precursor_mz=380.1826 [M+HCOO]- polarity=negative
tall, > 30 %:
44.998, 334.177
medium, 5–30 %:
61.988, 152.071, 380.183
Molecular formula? C17H25N3O4
Any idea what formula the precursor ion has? C18H26N3O6-
Which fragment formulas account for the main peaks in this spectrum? 334.177 C17H24N3O4-, 152.071 C8H10NO2-
Top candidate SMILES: COc1cc(NC(=O)NC2CN(C3CCOCC3)C2)cc(OC)c1
What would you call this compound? 1-(3,5-Dimethoxyphenyl)-3-[1-(oxan-4-yl)azetidin-3-yl]urea
Which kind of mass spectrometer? Orbitrap ID-X
Energy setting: 15% (normalized)
